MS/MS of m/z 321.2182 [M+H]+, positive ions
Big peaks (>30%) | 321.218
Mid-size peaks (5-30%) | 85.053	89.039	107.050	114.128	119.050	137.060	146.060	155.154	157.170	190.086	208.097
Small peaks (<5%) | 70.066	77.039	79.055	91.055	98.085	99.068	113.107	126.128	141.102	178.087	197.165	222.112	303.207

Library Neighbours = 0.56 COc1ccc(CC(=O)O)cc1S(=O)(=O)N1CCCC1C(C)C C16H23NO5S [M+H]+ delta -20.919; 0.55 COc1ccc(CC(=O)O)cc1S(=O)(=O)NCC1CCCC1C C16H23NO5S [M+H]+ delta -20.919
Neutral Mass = 320.2100
Formula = C18H28N2O3
Diagnostic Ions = 107.050 = hydroxybenzyl; 91.055 = benzyl/tropylium
Smiles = CC(C)CC1CN(C)CCN1C(=O)COc1ccc(CO)cc1
Name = 2-[4-(hydroxymethyl)phenoxy]-1-[4-methyl-2-(2-methylpropyl)piperazin-1-yl]ethan-1-one
Instrument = Bruker timsTOF Pro 2
Collision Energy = stepped 20/40/60 eV
Ccs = 177.7
